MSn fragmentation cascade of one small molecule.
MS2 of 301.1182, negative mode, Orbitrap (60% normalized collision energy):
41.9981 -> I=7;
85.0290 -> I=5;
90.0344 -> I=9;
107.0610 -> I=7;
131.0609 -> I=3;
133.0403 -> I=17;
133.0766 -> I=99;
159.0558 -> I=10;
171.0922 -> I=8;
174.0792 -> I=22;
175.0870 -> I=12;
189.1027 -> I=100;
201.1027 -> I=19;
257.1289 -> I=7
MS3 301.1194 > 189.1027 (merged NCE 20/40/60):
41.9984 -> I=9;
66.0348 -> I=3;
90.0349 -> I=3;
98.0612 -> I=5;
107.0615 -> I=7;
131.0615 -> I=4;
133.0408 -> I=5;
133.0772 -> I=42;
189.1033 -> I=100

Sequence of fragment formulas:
C16H17N2O4- -(C5H4O3)-> C11H13N2O-
adduct: [M-H]-
formula: C16H18N2O4
smiles: O=C1CCCCN1c1cccc(NC(=O)C2(C(=O)O)CC2)c1
